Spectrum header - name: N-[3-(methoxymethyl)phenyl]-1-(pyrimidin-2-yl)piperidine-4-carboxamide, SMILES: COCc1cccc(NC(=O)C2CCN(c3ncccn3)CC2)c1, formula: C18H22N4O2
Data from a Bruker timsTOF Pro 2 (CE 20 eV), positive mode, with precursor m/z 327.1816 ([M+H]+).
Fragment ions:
327.182	27	C18H23N4O2+
295.156	14	C17H19N4O+
200.108	5	C13H14NO+
190.099	100	C10H12N3O+
162.104	30	C9H12N3+
160.088	6	C9H10N3+
108.057	3	C5H6N3+
106.066	3	C7H8N+
